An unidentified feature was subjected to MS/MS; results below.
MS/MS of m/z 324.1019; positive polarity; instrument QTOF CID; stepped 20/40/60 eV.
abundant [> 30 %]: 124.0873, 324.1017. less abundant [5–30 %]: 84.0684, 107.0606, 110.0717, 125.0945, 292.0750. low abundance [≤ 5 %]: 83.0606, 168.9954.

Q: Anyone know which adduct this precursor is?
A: [M+H]+
Q: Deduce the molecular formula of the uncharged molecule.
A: C14H17N3O4S
Q: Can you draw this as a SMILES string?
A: COC(=O)c1cccc(S(=O)(=O)Nc2c(C)nn(C)c2C)c1
Q: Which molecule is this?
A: methyl 3-[(1,3,5-trimethyl-1H-pyrazol-4-yl)sulfamoyl]benzoate
